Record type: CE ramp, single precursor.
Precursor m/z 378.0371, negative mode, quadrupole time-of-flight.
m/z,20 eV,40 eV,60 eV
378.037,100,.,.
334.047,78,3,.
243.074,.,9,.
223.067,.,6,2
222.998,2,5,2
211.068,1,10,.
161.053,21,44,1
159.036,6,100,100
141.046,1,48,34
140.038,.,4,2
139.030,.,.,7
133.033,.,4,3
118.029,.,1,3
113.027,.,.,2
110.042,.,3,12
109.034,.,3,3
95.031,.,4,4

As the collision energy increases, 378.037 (C16H10F2N3O4S-) gives way to 159.036 (C9H4FN2-) as the dominant ion.
Ion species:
[M-H]-
Major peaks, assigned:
334.047 C15H10F2N3O2S-; 161.053 C9H6FN2-; 159.036 C9H4FN2-; 141.046 C9H5N2-
Candidate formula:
C16H11F2N3O4S
Identify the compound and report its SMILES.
O=C(O)c1cc(F)ccc1NS(=O)(=O)c1cnn(-c2ccccc2F)c1
